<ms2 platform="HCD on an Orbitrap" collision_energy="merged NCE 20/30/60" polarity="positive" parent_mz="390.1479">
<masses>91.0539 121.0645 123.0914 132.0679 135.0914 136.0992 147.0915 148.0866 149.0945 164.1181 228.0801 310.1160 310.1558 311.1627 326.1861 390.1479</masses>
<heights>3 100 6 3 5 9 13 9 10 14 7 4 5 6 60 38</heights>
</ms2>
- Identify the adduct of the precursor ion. [M+H]+
- Which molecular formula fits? C19H23N3O4S
- SMILES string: O(C)c1ccc(CCC(=O)Nc2cc3c(cc2C)N(C)S(=O)(=O)N3C)cc1
